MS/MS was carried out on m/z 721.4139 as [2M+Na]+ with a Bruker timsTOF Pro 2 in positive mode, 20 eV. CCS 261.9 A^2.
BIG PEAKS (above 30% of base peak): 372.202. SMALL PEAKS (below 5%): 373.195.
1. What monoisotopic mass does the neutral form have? 349.2114
2. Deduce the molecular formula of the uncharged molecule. C17H27N5O3
